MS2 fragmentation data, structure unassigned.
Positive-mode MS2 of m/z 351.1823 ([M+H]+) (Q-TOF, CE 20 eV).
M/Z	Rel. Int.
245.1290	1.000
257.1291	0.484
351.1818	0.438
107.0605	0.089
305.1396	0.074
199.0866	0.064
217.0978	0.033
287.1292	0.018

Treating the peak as [M+H]+ leaves a neutral of 351.1823 - 1.0073 = 350.1750 Da.
Elemental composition C20H22N4O2 (+2.1 ppm, RDBE 12), picked from 47 formulas within 10 ppm.
Interpretation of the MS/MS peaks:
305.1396 C18H17N4O+, loss of ethanol (C2H6O)
257.1291 C15H17N2O2+, loss of C5H6N2
245.1290 C14H17N2O2+, loss of C6H6N2
217.0978 C12H13N2O2+, loss of C8H10N2
199.0866 C12H11N2O+, loss of C8H12N2O
107.0605 C6H7N2+, loss of C14H16N2O2
Annotated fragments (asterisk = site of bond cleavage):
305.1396 *C(=O)c1c(N(C)CCc2cnccn2)nc2ccccc2c1C
257.1291 *CN(C)c1nc2ccccc2c(C)c1C(=O)OCC
245.1290 *N(C)c1nc2ccccc2c(C)c1C(=O)OCC
217.0978 *OC(=O)c1c(N(*)C)nc2ccccc2c1C
Assigned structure CCOC(=O)c1c(N(C)CCc2cnccn2)nc2ccccc2c1C; molecular formula C20H22N4O2.
